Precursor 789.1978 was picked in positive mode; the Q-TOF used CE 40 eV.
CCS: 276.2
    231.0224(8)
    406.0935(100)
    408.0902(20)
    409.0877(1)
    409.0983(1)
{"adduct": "[2M+Na]+", "formula": "C20H18ClN3O3", "smiles": "O=C(c1ccc(Oc2cccc(Cl)c2)cc1)N1CCCCC1c1ncon1"}
